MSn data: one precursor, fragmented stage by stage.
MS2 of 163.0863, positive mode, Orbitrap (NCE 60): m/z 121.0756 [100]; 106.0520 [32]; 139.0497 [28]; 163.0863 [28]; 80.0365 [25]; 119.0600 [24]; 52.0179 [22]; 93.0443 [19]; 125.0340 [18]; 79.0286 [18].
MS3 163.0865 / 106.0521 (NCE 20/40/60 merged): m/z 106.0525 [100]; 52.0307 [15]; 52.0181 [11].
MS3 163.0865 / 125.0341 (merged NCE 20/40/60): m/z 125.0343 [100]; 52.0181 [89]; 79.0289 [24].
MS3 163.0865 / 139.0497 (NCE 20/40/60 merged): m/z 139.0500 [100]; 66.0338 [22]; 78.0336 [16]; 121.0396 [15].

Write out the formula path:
C9H11N2O+, minus C3H5O gives C6H6N2+
Ionized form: [M+H-H2O]+. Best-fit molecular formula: C9H12N2O2. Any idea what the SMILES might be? c12ncc(C(=O)O)n1C(C)CCC2.
